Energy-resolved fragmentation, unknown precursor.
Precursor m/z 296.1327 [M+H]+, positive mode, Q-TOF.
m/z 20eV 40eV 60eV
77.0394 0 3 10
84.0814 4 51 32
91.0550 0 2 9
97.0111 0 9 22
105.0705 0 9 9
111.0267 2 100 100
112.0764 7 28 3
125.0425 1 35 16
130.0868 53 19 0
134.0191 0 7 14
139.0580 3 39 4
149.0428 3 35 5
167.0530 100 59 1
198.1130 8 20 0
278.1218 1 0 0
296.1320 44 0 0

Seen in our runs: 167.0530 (C9H11OS+) tops the low-energy scan, 111.0267 (C6H7S+) tops the high-energy scan.
Formula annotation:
C15H21NO3S
Predicted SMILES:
Cc1ccc(CCCC(=O)N2CCC(C)(C(=O)O)C2)s1
